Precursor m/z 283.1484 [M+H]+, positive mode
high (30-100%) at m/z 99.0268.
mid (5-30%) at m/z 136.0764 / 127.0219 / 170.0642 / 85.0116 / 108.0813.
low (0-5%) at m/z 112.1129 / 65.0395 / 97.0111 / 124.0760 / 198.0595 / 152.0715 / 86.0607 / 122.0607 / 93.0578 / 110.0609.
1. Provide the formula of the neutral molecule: C14H22N2O2S
2. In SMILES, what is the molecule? O=C1CC2(CCSC2)C(=O)N1CCN1CCCCC1
3. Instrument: Bruker timsTOF Pro 2
4. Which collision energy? 60 eV
5. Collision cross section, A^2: 167.2
